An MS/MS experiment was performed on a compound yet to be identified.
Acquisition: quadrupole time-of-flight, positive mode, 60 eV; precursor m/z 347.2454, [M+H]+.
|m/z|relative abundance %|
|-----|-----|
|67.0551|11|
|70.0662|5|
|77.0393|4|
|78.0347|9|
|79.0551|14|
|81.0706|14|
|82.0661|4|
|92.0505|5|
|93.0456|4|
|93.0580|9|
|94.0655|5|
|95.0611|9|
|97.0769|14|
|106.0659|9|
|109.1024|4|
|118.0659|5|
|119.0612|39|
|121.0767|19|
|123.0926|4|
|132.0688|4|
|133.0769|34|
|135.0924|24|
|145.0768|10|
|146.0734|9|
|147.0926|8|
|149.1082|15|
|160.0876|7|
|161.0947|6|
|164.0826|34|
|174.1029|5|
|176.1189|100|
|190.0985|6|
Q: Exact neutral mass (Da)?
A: 346.2369
Q: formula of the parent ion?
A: C19H31N4O2+
Q: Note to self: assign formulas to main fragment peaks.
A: 176.1189 C10H14N3+, 164.0826 C8H10N3O+, 119.0612 C7H7N2+
Q: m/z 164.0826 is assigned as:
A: C8H10N3O+
Q: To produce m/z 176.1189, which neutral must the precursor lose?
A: C9H17NO2
Q: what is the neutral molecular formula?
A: C19H30N4O2
Q: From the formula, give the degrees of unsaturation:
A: 7
Q: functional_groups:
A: amide, alcohol, tertiary amine, pyridine, piperazine
Q: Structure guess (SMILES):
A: CN1CCN(c2cccc(C(=O)NC(CCO)C3CCCC3)n2)CC1
